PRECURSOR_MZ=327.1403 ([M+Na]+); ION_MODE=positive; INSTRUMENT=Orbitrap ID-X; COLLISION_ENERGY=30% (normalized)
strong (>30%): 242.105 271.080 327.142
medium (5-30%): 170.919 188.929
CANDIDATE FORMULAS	C13H19F3N4O (-0.1 ppm), C15H25FO3S (+0.8 ppm), C16H18F2N4 (+3.7 ppm), C10H20F4N4O2 (-3.8 ppm); 11 CHNOPSFCl formulas within 5 ppm
FORMULA	C13H19F3N4O
SMILES	CC(C)(C)n1cc(C(=O)N(CC(F)(F)F)C2CCC2)nn1
